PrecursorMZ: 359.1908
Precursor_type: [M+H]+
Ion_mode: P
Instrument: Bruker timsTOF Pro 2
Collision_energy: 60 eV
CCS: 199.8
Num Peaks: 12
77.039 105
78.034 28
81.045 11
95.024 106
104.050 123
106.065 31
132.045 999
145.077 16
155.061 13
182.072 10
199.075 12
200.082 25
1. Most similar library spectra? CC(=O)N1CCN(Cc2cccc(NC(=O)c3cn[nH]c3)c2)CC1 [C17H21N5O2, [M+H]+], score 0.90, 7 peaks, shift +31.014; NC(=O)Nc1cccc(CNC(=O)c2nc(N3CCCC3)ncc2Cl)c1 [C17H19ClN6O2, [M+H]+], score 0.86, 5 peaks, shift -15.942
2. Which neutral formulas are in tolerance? C19H26N4OS (+2.2 ppm), C10H27ClN8O4 (-2.4 ppm), C13H28F2N4O3S (-4.2 ppm); 55 CHNOPSFCl formulas within 10 ppm
3. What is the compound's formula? C19H26N4OS
4. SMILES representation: CC(C)(C)n1cc(C(=O)Nc2cccc(CN3CCSCC3)c2)cn1
5. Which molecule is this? 1-tert-butyl-N-{3-[(thiomorpholin-4-yl)methyl]phenyl}-1H-pyrazole-4-carboxamide
